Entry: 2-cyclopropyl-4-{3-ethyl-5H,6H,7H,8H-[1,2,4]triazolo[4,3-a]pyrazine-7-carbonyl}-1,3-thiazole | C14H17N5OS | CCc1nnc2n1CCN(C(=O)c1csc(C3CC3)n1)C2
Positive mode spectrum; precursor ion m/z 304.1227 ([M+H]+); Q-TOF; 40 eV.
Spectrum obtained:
30-100%: m/z 152.0170 [C7H6NOS+]
5-30%: m/z 97.0106,124.0219 [C6H6NS+],154.0138
0-5%: m/z 80.0494,152.1063
Collision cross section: 174.0
